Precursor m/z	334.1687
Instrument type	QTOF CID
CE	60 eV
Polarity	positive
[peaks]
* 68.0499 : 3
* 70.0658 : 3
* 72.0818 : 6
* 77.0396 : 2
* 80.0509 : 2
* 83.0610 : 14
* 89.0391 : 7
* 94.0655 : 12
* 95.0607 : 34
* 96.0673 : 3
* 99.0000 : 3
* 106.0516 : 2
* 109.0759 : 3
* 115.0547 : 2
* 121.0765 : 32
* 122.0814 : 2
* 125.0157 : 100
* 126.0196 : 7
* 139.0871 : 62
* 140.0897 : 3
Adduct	[M+H]+
Formula	C18H24ClN3O
Smiles	Cc1cnn(CC2CN(CCCc3ccc(Cl)cc3)CCO2)c1
Name	4-[3-(4-chlorophenyl)propyl]-2-[(4-methyl-1H-pyrazol-1-yl)methyl]morpholine
